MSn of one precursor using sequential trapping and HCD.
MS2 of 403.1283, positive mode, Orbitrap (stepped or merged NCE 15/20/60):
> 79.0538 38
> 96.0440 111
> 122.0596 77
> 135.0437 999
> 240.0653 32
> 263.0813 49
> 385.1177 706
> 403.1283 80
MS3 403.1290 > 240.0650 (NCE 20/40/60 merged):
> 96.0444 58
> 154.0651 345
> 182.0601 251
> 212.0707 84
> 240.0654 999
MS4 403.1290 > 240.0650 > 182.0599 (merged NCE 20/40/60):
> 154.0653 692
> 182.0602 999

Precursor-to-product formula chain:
C23H19N2O5+ -(C9H9NO2)-> C14H10NO3+ -(C2H2O2)-> C12H8NO+
1. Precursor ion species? [M+H]+
2. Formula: C23H18N2O5
3. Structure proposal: O=C(CC1(O)C(=O)N(Cc2ccc3c(c2)OCO3)c2ccccc21)c1ccccn1
